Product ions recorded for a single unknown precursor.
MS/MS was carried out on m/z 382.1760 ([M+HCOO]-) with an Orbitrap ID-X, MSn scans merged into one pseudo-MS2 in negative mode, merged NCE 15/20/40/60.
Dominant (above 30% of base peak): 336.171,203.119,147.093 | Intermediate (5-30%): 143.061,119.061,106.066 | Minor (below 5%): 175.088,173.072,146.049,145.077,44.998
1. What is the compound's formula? C20H23N3O2
2. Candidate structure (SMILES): CCC(=O)N1CCCc2ccc(NC(=O)Nc3cccc(C)c3)cc21
